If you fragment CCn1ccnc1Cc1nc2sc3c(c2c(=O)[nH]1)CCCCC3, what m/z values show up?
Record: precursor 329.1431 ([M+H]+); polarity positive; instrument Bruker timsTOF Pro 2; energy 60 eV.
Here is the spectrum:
s (over 30%): m/z 81.0455 [C4H5N2+],108.0562,109.0766 [C6H9N2+],136.0876
m (5 to 30%): m/z 140.0171,152.0170,194.0639,271.0654 [C13H11N4OS+]
CCS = 179.6
